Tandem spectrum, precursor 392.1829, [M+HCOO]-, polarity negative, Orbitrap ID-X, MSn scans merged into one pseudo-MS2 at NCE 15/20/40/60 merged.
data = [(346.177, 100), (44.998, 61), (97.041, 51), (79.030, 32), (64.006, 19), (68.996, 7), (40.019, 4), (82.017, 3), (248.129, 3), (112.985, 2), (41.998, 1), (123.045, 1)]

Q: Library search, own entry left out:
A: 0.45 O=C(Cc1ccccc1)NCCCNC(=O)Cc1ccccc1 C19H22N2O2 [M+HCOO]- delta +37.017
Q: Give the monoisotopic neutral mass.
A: 347.1845
Q: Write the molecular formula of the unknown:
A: C18H25N3O4
Q: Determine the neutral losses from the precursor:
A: CH2O2 (formic acid from the adduct) to 346.177
Q: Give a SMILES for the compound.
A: CCCCOc1ccc(C(C)NC(=O)c2cc(=O)[nH]n2C)cc1OC
